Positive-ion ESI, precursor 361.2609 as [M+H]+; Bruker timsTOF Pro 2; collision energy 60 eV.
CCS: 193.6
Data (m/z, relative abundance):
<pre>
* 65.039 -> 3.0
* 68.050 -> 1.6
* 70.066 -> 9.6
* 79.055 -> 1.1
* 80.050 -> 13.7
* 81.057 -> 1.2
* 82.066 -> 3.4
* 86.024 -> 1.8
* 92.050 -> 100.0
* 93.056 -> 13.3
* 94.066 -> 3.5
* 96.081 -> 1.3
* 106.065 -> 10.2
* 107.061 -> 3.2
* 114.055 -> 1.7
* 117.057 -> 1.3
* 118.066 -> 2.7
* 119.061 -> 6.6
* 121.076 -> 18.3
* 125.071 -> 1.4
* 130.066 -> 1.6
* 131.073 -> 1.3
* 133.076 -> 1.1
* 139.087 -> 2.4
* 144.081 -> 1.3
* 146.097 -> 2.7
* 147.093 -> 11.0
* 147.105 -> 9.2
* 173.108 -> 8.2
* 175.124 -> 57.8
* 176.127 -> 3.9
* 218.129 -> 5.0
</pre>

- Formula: C20H32N4O2
- Molecular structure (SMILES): CC(C)COC1CCN(C(=O)NC2CCN(Cc3ccncc3)CC2)C1
